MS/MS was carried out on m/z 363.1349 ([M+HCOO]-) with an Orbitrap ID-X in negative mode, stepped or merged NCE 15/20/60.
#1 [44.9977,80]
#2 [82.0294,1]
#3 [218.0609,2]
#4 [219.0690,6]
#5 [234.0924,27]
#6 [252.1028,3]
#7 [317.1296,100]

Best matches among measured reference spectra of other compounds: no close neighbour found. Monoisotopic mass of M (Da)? 318.1368. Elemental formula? C20H18N2O2. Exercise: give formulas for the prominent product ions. 317.1296 C20H17N2O2-; 234.0924 C16H12NO-; 219.0690 C15H9NO-. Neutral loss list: CH2O2 (formic acid from the adduct) to 317.1296. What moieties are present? amide; methoxy; benzene ring; pyridine. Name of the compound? N-cyclopropyl-2-(3-methoxyphenyl)quinoline-4-carboxamide. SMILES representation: COc1cccc(-c2cc(C(=O)NC3CC3)c3ccccc3n2)c1.
